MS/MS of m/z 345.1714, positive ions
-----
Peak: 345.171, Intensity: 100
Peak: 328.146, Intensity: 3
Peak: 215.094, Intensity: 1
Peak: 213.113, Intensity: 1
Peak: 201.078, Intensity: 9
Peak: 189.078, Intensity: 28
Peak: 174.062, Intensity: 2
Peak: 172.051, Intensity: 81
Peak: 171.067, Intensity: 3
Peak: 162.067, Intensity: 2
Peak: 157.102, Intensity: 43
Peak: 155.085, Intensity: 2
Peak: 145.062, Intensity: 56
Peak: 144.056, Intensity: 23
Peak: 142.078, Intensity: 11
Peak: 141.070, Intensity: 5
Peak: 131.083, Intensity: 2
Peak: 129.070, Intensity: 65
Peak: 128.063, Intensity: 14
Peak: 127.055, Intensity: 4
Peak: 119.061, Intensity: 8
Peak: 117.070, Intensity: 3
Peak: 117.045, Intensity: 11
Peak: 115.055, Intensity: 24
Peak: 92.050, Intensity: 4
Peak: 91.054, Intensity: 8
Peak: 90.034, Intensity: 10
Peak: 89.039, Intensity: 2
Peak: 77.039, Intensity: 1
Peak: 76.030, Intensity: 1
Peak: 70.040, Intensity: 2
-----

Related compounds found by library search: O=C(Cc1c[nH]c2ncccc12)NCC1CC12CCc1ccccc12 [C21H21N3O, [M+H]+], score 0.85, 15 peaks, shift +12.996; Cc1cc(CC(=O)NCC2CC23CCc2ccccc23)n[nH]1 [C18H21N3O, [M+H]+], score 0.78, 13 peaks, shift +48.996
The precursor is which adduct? [M+H]+
Candidate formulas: C21H20N4O (+1.2 ppm), C10H23ClF2N8O (-3.0 ppm), C12H27Cl2FN6 (-5.0 ppm), C20H24O5 (+5.1 ppm), C14H17FN10 (+5.7 ppm); 52 CHNOPSFCl formulas within 10 ppm
Deduce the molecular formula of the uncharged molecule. C21H20N4O
Product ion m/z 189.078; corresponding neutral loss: C12H12
Any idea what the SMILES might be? O=C(NCC1CC12CCc1ccccc12)c1cccc(-n2cncn2)c1
Which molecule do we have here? N-({2',3'-dihydrospiro[cyclopropane-1,1'-inden]-3-yl}methyl)-3-(1H-1,2,4-triazol-1-yl)benzamide
Which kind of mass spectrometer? Bruker timsTOF Pro 2
Which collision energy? stepped 20/40/60 eV
CCS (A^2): 184.0
